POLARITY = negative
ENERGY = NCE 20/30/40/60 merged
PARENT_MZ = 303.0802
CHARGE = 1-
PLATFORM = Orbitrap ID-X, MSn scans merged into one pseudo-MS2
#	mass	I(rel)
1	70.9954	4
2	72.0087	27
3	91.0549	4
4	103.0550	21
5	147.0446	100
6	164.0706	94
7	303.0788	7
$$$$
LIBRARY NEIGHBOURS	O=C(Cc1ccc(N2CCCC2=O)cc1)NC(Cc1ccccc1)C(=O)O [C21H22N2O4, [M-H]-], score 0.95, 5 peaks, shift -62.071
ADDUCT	[M-H]-
FORMULA	C15H16N2O3S
GROUPS	carboxylic acid; amide; benzene ring; thiazole
NAME	EiM08-15093
SMILES	Cc1nc(CC(=O)NC(Cc2ccccc2)C(=O)O)cs1
